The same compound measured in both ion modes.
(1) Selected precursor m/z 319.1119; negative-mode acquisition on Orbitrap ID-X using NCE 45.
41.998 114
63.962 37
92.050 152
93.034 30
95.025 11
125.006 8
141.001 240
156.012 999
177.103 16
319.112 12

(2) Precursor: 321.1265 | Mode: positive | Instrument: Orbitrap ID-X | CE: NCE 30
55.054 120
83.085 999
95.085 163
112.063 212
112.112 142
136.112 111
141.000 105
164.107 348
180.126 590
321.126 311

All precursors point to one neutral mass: 320.1192 from 319.1119 as [M-H]-, 320.1192 from 321.1265 as [M+H]+.
1. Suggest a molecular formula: C16H20N2O3S
2. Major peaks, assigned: from the [M-H]- precursor, 156.012 C6H6NO2S-; 141.001 C6H5O2S-; 92.050 C6H6N-; 63.962 O2S-
3. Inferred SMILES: Cc1c(C2CCCCC2)noc1NS(=O)(=O)c1ccccc1
